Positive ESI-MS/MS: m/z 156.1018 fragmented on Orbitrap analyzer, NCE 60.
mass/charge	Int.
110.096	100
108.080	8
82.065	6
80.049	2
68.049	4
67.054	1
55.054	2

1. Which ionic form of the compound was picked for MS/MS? [M+H]+
2. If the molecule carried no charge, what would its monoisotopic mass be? 155.0946
3. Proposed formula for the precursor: C8H14NO2+
4. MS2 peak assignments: 110.096 C7H12N+; 108.080 C7H10N+; 82.065 C5H8N+; 68.049 C4H6N+
5. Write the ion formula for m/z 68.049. C4H6N+
6. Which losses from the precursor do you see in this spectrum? CH2O2 (formic acid (or H2O + CO)) to 110.096, C3H6O2 (C3H6O2 (methyl acetate or propionic acid)) to 82.065, C4H8O2 (C4H8O2) to 68.049
7. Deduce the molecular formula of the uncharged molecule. C8H13NO2
8. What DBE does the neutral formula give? 3
9. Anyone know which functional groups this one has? carboxylic acid; tertiary amine; pyrrolidine
10. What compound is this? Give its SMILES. O=C(O)C12CCCN1CCC2
